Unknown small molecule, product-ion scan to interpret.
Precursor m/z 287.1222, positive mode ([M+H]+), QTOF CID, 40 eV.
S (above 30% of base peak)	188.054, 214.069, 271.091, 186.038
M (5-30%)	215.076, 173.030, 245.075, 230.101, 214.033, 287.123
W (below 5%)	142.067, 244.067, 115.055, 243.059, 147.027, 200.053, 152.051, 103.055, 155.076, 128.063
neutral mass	286.1140
precursor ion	C16H19N2OS+
fragments	271.091 C15H15N2OS+; 214.069 C13H12NS+; 188.054 C11H10NS+
formula	C16H18N2OS
rdbe	9
groups	amide, benzene ring, thiazole
smiles	N(C)C(=O)c1cnc(C=Cc2ccc(C(C)C)cc2)s1
name	N-methyl-2-{2-[4-(propan-2-yl)phenyl]ethenyl}-1,3-thiazole-5-carboxamide
